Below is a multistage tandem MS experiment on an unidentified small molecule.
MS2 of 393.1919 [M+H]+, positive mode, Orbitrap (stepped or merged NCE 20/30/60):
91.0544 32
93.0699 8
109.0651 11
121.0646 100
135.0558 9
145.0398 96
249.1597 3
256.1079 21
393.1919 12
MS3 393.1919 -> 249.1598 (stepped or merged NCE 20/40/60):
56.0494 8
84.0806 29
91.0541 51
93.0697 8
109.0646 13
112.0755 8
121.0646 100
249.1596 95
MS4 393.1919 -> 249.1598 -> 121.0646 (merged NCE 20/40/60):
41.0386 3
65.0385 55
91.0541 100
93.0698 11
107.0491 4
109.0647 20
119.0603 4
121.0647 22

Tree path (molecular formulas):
C22H25N4O3+ -(C8H4N2O)-> C14H21N2O2+ -(C6H12N2O)-> C8H9O+
Formula	C22H24N4O3
Smiles	COc1ccccc1CNC(=O)C1CCCN(C(=O)c2ccc3[nH]ncc3c2)C1
